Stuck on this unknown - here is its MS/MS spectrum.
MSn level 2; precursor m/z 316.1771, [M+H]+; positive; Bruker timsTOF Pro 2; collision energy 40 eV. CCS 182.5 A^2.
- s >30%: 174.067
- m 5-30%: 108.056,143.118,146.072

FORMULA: C16H21N5O2
SMILES: Cc1nc2ccnn2c(C)c1C(=O)N1CC2OCCN(C)C2C1
